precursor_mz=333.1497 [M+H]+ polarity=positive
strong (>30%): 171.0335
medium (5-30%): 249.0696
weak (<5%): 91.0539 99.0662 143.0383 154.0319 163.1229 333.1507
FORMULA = C15H20N6OS
FRAGMENTS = 171.0335 C5H7N4OS+, 143.0383 C4H7N4S+
GROUPS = amide, aniline nitrogen, thioether, benzene ring, piperazine
SMILES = Cc1nnc(SCC(=O)N2CCN(c3ccccc3)CC2)n1N
INSTRUMENT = Orbitrap ID-X
COLLISION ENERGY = NCE 30%
